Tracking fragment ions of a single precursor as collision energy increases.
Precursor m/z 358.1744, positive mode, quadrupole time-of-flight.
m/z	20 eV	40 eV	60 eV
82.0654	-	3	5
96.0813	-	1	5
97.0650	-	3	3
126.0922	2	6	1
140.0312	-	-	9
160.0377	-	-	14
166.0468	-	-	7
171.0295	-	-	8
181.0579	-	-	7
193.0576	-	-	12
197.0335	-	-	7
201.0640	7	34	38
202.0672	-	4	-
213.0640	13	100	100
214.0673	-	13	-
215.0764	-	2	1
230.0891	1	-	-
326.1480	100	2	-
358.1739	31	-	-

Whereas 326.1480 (C16H19F3N3O+) is the most intense fragment under gentle conditions, 213.0640 (C10H8F3N2+) prevails under harsh ones.
Which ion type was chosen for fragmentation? [M+H]+. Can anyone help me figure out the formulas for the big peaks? 326.1480 C16H19F3N3O+; 213.0640 C10H8F3N2+; 201.0640 C9H8F3N2+; 193.0576 C10H7F2N2+. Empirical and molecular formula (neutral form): C17H22F3N3O2. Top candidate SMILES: COC1(CNCc2nc3cc(C(F)(F)F)ccc3n2C)CCOCC1.
